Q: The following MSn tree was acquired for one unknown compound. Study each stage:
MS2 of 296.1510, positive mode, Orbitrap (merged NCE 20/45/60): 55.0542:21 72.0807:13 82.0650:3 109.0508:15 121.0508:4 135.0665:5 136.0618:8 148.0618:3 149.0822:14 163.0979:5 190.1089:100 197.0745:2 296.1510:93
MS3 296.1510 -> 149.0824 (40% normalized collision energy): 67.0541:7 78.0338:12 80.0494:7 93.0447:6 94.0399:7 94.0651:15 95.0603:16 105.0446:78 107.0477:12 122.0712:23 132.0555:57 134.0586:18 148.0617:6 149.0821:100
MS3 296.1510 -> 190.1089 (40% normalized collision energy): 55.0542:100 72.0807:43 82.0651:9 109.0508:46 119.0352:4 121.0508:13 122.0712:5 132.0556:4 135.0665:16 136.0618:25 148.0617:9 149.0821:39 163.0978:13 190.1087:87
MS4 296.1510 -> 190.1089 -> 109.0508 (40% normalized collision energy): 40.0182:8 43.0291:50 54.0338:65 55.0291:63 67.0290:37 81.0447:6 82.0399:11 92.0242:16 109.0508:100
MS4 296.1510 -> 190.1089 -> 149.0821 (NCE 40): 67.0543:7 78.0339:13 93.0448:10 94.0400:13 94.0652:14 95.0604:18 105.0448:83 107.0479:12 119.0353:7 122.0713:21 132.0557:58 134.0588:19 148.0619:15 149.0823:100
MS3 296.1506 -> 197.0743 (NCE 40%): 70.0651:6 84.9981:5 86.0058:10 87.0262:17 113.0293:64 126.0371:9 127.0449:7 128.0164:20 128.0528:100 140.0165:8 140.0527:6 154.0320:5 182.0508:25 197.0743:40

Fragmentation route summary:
C16H18N5O+ -(C7H6O)-> C9H12N5+ -(C2H3N)-> C7H9N4+
- By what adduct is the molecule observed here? [M+H]+
- Give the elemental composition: C16H17N5O
- Enter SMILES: CC1(C)CN(c2ncnc3[nH]ncc23)Cc2ccccc2O1
- Structure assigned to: 2,2-dimethyl-4-{1H-pyrazolo[3,4-d]pyrimidin-4-yl}-2,3,4,5-tetrahydro-1,4-benzoxazepine
